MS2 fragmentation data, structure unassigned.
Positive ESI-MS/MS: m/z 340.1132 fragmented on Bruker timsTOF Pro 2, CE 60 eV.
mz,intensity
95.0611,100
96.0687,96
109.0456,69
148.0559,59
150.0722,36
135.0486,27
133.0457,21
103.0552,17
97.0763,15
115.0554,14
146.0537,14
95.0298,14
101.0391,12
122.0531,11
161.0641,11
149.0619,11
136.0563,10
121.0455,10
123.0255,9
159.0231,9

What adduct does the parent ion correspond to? [M+H]+. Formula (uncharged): C15H18FN3O3S. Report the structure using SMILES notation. Cc1c(S(=O)(=O)N2CCOC(c3ccc(F)cc3)C2)cnn1C.
